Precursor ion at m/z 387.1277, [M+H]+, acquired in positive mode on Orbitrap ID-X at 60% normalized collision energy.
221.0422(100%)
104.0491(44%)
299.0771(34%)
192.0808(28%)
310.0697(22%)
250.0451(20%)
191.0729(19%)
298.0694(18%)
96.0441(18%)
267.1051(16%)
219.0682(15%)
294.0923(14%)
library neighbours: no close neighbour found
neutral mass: 386.1201
formula: C22H18N4OS
fragments: 104.0491 C7H6N+
smiles: CNC(=O)c1ccccc1Sc1ccc2c(C=Cc3ccccn3)n[nH]c2c1
name: Axitinib
